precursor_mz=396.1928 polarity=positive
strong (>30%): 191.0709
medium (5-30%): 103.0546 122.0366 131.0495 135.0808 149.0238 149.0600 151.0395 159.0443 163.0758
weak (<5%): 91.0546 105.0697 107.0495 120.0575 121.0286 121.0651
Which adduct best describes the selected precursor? [M+H]+
Exact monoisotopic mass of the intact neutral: 395.1845
Formulas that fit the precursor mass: C22H25N3O4 (+2.6 ppm), C10H25F4N9OS (+4.1 ppm), C14H27ClF5N5 (-5.0 ppm), C18H27FN5O2P (-7.9 ppm), C11H26F4N7O2P (+8.5 ppm); 82 CHNOPSFCl formulas within 10 ppm
Which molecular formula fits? C22H25N3O4
Formula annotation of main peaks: 191.0709 C11H11O3+, 151.0395 C8H7O3+, 135.0808 C9H11O+, 131.0495 C9H7O+, 103.0546 C8H7+
Substructures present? amide; methoxy; benzene ring; pyridine; piperidine
What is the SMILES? C=CCOc1ccc(C(=O)N2CCC(C(=O)Nc3ccccn3)CC2)cc1OC
Instrument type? Bruker timsTOF Pro 2
Which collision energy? 40 eV
CCS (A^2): 196.4
